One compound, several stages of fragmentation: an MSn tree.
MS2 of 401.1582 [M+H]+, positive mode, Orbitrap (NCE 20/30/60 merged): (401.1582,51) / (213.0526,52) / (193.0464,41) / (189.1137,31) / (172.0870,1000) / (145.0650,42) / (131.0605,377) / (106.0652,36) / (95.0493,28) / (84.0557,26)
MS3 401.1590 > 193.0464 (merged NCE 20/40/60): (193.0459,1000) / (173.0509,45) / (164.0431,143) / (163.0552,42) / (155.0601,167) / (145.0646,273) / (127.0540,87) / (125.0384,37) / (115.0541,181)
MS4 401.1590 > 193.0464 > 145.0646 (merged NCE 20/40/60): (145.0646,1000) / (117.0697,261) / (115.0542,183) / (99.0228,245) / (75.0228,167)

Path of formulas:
C21H20F3N4O+ -(C10H13FN4)-> C11H7F2O+
Formula: C21H19F3N4O
Smiles: Cc1nc(C(NC(=O)C2CC2c2ccc(C(F)(F)F)cc2)c2ccccc2)n[nH]1
